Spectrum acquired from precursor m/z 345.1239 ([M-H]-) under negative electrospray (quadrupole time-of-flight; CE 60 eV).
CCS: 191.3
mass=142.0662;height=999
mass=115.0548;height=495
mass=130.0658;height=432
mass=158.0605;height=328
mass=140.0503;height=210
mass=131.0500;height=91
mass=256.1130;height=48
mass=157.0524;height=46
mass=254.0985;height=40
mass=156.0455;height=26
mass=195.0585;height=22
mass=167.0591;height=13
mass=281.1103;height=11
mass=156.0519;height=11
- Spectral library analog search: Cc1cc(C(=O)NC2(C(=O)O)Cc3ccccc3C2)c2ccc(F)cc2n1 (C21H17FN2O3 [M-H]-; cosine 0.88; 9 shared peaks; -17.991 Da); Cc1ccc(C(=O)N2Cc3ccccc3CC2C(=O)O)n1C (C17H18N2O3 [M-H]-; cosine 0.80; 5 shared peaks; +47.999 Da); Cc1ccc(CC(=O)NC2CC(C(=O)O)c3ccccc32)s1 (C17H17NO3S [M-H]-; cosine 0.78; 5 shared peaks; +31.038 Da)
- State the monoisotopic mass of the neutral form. 346.1317
- Provide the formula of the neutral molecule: C21H18N2O3
- Structural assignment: c1(C(=O)NC2(C(=O)O)Cc3ccccc3C2)cc(C)nc2ccccc12
